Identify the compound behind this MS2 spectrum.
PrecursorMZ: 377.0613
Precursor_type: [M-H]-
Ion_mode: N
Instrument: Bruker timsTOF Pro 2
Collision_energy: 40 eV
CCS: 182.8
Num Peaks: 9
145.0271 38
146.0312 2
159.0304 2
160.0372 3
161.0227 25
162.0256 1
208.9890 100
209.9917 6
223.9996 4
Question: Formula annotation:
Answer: C15H17F3N2O2S2
Question: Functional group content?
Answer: tertiary amine, sulfonamide, benzene ring, thiophene, trifluoromethyl
Question: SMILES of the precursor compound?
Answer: CN(C)C(CNS(=O)(=O)c1ccc(C(F)(F)F)cc1)c1cccs1
